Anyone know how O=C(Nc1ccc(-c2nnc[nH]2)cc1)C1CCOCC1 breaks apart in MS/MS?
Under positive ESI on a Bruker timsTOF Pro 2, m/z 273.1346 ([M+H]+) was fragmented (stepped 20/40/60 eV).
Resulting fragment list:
[85.066,22] [C5H9O+] [92.050,69] [C6H6N+] [107.061,41] [118.053,26] [119.061,60] [133.065,28] [134.072,154] [159.067,56] [C8H7N4+] [160.075,22] [C10H10NO+] [161.083,493] [C8H9N4+] [187.062,20] [C9H7N4O+] [273.136,999] [C14H17N4O2+]
CCS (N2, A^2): 173.8
